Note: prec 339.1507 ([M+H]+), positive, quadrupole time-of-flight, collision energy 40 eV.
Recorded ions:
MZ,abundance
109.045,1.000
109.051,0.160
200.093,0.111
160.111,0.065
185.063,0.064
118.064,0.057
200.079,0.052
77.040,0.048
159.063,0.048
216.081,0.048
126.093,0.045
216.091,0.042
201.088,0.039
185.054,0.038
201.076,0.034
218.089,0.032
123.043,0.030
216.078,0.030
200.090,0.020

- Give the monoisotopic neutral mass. 338.1442
- Which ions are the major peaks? 200.093 C12H12N2O+, 185.054 C8H7F2N2O+, 159.063 C8H9F2O+, 126.093 C7H12NO+, 123.043 C7H7O2+, 118.064 C8H8N+, 109.051 C6H7NO+, 109.045 C7H6F+
- Loss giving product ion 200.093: C5H9F2O2
- From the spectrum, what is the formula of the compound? C17H20F2N2O3
- Which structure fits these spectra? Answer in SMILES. Cc1cccc(OC(F)F)c1NC(=O)C(=O)NCC1CC=CCC1
